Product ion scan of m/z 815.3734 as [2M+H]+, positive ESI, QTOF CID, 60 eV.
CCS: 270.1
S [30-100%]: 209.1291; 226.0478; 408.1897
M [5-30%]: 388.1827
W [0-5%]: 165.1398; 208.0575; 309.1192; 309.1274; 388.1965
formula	C21H24F3N3O2
name	1'-[1-methyl-5-(trifluoromethyl)-1H-indole-2-carbonyl]-[1,3'-bipiperidin]-2-one
smiles	Cn1c(C(=O)N2CCCC(N3CCCCC3=O)C2)cc2cc(C(F)(F)F)ccc21
